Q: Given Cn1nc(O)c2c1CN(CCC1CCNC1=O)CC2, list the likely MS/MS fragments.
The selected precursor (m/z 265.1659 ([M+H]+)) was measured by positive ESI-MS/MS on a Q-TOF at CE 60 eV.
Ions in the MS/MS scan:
69.070 | 41.7
80.050 | 2.1
84.081 | 7.4
96.080 | 2.4
110.061 | 3.1
112.076 | 100.0
139.088 | 2.5
